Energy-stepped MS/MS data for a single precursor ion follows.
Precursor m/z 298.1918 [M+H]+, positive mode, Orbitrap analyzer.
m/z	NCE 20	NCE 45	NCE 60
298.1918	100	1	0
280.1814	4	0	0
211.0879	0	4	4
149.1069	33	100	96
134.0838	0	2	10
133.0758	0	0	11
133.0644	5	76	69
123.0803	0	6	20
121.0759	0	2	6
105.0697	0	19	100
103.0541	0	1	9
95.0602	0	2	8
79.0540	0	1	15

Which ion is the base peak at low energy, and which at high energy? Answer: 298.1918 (C18H24N3O+) and 105.0697 (C8H9+), respectively.
1. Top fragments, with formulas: 149.1069 C9H13N2+, 134.0838 C8H10N2+, 133.0758 C8H9N2+, 133.0644 C9H9O+, 105.0697 C8H9+
2. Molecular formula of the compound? C18H23N3O
3. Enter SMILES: Cc1ccc(C)c(C(=O)NCC2CCCn3cc(C)nc32)c1
